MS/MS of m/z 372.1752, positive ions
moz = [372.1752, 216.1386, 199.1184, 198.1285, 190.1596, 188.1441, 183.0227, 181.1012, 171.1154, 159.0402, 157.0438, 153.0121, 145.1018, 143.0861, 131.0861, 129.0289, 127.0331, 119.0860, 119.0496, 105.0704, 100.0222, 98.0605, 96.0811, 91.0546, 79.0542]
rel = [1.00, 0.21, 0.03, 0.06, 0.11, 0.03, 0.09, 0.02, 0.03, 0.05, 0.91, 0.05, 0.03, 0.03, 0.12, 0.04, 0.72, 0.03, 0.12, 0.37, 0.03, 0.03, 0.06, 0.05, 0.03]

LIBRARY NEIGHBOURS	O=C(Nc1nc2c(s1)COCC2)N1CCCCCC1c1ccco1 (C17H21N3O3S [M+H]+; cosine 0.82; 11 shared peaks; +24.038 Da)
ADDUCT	[M+H]+
NEUTRAL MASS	371.1667
CANDIDATE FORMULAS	C20H25N3O2S (+3.2 ppm), C12H30ClN7S2 (-3.6 ppm), C12H21F4N7O2 (-3.7 ppm), C13H25F3N5O2P (-5.0 ppm), C11H24F2N7O3P (+8.9 ppm); 69 CHNOPSFCl formulas within 10 ppm
FORMULA	C20H25N3O2S
FRAGMENTS	157.0438 C6H9N2OS+, 127.0331 C5H7N2S+, 105.0704 C8H9+
SMILES	C(=O)(Nc1nc2c(s1)COCC2)N1CCCCCC1c1cccc(C)c1
INSTRUMENT	Bruker timsTOF Pro 2
COLLISION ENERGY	20/40/60 eV combined
CCS	192.4
